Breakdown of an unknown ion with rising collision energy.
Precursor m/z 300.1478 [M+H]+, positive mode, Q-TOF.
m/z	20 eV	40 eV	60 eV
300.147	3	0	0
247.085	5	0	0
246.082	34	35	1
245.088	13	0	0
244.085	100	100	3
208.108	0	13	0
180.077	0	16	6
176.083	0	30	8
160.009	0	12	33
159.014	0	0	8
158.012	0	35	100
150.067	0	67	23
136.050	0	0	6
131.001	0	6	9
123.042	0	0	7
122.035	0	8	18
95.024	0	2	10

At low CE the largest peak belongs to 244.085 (C10H15ClN3O2+); by high CE, 158.012 (C5H5ClN3O+) is largest.
fragments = 244.085 C10H15ClN3O2+; 208.108 C10H14N3O2+; 180.077 C8H10N3O2+; 176.083 C9H10N3O+; 158.012 C5H5ClN3O+; 150.067 C7H8N3O+; 122.035 C5H4N3O+
formula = C14H22ClN3O2
smiles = COC1CCN(c2cnn(C(C)(C)C)c(=O)c2Cl)CC1
